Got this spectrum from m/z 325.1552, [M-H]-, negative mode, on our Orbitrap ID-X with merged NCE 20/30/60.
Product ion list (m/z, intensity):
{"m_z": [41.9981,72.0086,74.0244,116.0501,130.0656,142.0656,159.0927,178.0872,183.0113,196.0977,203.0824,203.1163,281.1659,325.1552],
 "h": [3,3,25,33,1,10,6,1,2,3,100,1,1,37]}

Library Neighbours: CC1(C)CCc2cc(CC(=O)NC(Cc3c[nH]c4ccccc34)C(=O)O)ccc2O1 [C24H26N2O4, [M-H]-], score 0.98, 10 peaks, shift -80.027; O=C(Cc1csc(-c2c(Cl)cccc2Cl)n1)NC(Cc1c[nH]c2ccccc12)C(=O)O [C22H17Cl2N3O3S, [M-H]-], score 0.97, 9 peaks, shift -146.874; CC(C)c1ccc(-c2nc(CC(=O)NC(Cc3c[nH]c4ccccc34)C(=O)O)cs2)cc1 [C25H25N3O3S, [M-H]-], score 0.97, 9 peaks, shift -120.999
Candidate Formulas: C19H22N2O3 (-1.7 ppm), C10H24FN6O3P (-2.1 ppm), C12H27FN4OS2 (+4.4 ppm); 20 CHNOPSFCl formulas within 5 ppm
Formula: C19H22N2O3
Smiles: O=C(CC1=CCCCC1)NC(Cc1c[nH]c2ccccc12)C(=O)O
